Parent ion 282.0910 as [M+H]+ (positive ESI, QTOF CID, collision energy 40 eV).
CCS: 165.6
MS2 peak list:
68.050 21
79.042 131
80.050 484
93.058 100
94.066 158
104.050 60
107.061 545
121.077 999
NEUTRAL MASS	281.0834
PRECURSOR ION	C12H16N3O3S+
FRAGMENTS	121.077 C7H9N2+; 107.061 C6H7N2+; 104.050 C7H6N+; 94.066 C6H8N+; 93.058 C6H7N+; 80.050 C5H6N+; 79.042 C5H5N+
FORMULA	C12H15N3O3S
GROUPS	sulfonamide; pyridine
SMILES	Cc1noc(C)c1S(=O)(=O)N(C)Cc1ccncc1
